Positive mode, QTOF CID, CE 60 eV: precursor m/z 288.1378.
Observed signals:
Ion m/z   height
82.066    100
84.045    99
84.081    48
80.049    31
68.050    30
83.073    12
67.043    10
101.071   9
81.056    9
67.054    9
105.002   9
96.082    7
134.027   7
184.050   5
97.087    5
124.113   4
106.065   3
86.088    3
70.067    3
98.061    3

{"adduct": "[M+H]+", "neutral_mass": "287.1304", "precursor_ion": "C12H22N3O3S+", "fragments": "84.081 C5H10N+; 84.045 C4H6NO+; 82.066 C5H8N+", "formula": "C12H21N3O3S", "rdbe": "4", "smiles": "C1CC(NC(=O)N2CCC2)CCN1S(=O)(=O)C1CC1"}
